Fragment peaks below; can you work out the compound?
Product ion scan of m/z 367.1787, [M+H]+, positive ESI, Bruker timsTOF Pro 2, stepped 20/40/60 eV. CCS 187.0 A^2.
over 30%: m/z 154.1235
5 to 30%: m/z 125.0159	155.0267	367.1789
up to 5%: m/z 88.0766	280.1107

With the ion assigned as [M+H]+, the free molecule has mass 367.1787 - 1.0073 = 366.1714.
Of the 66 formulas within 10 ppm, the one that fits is C19H27ClN2O3 (+1.1 ppm, RDBE 7).
Explaining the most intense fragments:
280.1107 C15H19ClNO2+, loss of morpholine (C4H9NO)
155.0267 C8H8ClO+, loss of C11H20N2O2
154.1235 C9H16NO+, loss of C10H12ClNO2
125.0159 C7H6Cl+, loss of C12H22N2O3; chlorobenzyl
Conclusion: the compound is COc1cccc(Cl)c1CNC(=O)CC1(N2CCOCC2)CCCC1, formula C19H27ClN2O3.
A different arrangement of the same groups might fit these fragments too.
